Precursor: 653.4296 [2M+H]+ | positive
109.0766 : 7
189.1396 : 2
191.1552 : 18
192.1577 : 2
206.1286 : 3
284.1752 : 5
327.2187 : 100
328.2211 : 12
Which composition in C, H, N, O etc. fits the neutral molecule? C19H26N4O. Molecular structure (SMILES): Cc1cccc(N2CCN(C(=O)Cc3c(C)n[nH]c3C)CC2)c1C. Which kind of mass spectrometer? Bruker timsTOF Pro 2. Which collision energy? stepped 20/40/60 eV. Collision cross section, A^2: 288.1.
